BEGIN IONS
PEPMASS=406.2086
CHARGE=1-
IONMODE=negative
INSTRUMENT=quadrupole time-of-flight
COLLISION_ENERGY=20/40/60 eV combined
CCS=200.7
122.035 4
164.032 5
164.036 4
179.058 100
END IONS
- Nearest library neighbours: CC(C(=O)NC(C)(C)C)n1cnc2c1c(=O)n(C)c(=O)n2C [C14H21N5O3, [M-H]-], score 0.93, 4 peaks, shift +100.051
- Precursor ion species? [M+HCOO]-
- Exact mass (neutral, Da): 361.2114
- Composition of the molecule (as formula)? C18H27N5O3
- Formula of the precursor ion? C19H28N5O5-
- Compound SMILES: Cn1c(=O)c2c(ncn2CCCC(=O)NC2CCCCCC2)n(C)c1=O
